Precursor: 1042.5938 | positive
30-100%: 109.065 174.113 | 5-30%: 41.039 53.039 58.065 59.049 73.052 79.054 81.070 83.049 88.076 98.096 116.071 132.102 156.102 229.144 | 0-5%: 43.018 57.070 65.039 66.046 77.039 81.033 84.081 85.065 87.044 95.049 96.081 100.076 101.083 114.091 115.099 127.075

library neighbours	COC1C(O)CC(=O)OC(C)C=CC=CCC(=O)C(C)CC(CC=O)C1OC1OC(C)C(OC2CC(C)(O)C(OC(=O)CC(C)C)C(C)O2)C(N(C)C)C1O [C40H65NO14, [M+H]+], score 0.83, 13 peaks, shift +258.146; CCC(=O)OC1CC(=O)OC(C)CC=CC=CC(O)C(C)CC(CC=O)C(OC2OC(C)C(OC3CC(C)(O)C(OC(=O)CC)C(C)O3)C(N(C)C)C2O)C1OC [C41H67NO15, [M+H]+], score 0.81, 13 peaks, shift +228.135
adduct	[M+H]+
formula	C53H87NO19
fragments	229.144 C12H21O4+, 109.065 C7H9O+, 88.076 C4H10NO+, 83.049 C5H7O+, 81.070 C6H9+, 79.054 C6H7+, 53.039 C4H5+, 41.039 C3H5+
class	Carbohydrates and carbohydrate conjugates
np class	Polyketides / Macrolides / Tylosins
smiles	CCC1OC(=O)CC(OC(C)=O)C(C)C(OC2OC(C)C(OC3CC(C)(O)C(OC(=O)CC(C)C)C(C)O3)C(N(C)C)C2O)C(CC=O)CC(C)C(=O)C=CC(C)=CC1COC1OC(C)C(O)C(OC)C1OC
name	Tylvalosin
reported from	Streptomyces thermotolerans
instrument	Orbitrap ID-X, MSn scans merged into one pseudo-MS2
collision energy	stepped or merged NCE 20/30/40/60
